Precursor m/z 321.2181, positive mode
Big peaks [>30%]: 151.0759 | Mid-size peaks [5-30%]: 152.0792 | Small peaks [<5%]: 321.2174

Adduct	[M+H]+
Formula	C18H28N2O3
Smiles	COc1ccc(CNCCC(=O)NC2CCCCC2)cc1OC
Name	N-cyclohexyl-3-{[(3,4-dimethoxyphenyl)methyl]amino}propanamide
Instrument	Bruker timsTOF Pro 2
Collision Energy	20 eV
Ccs	189.9
